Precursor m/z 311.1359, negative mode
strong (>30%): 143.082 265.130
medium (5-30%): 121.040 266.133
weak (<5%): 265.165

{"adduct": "[M+HCOO]-", "formula": "C12H18N4O3", "rdbe": "6", "groups": "amide, morpholine, pyrazole", "smiles": "CC1OCCN(C(=O)Cc2cnn(C)c2)C1C(N)=O", "instrument": "Bruker timsTOF Pro 2", "collision_energy": "20 eV", "ccs": "175.5"}
